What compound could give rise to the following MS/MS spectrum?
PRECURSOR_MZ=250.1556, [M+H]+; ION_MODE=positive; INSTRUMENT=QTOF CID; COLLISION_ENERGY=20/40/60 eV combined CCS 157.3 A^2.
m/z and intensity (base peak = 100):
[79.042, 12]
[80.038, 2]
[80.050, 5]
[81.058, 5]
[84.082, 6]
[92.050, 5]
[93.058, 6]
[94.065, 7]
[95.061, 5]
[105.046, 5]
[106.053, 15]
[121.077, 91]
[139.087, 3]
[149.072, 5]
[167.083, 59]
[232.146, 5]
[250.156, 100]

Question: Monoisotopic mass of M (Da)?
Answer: 249.1477
Question: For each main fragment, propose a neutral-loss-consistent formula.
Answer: 121.077 C7H9N2+, 106.053 C6H6N2+, 94.065 C6H8N+, 93.058 C6H7N+, 79.042 C5H5N+
Question: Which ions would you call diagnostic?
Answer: 84.082 = tetrahydropyridinium (piperidine type)
Question: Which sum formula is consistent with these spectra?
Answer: C13H19N3O2
Question: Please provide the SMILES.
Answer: c1(N(C)C)ccnc(C(=O)N2CCCC(O)C2)c1
